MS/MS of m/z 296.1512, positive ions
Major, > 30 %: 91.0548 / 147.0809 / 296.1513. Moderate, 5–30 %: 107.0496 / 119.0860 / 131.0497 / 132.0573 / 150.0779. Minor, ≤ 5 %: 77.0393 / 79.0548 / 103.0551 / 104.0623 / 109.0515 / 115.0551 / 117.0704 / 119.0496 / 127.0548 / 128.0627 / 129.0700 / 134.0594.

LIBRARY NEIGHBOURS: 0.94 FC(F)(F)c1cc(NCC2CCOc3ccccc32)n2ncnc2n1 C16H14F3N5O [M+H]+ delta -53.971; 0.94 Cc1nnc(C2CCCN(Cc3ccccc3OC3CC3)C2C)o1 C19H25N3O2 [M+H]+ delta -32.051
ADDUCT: [M+H]+
FORMULA: C16H17N5O
FRAGMENTS: 150.0779 C6H8N5+; 147.0809 C10H11O+; 119.0860 C9H11+; 107.0496 C7H7O+; 91.0548 C7H7+
SMILES: Cc1cc(NCC2CCOc3ccccc32)n2ncnc2n1
INSTRUMENT: Bruker timsTOF Pro 2
COLLISION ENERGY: stepped 20/40/60 eV
CCS: 165.3
